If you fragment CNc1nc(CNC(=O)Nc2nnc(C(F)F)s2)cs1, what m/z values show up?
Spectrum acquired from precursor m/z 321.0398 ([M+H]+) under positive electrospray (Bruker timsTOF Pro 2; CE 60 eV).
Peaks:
• [177.9880,11] (C4H2F2N3OS+)
• [157.9821,7] (C4HFN3OS+)
• [152.0094,3] (C3H4F2N3S+)
• [129.0284,6]
• [127.0327,100] (C5H7N2S+)
• [110.0062,3] (C5H4NS+)
• [101.9809,4] (C3HFNS+)
• [100.0218,31] (C4H6NS+)
• [97.0401,10]
• [86.0060,13] (C3H4NS+)
• [85.9694,16]
• [83.0604,84]
• [73.0107,5]
• [70.9949,18]
• [69.0083,3] (C2HN2O+)
